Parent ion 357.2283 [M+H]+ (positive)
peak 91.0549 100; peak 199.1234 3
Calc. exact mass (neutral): 356.2212
Elemental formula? C20H28N4O2
Structural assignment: N(Cc1c(C)nn(Cc2ccccc2)c1C)C(=O)CN1CCC(O)CC1
Best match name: N-[(1-benzyl-3,5-dimethyl-1H-pyrazol-4-yl)methyl]-2-(4-hydroxypiperidin-1-yl)acetamide
Instrument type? Bruker timsTOF Pro 2
Which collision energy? 60 eV
CCS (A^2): 194.2
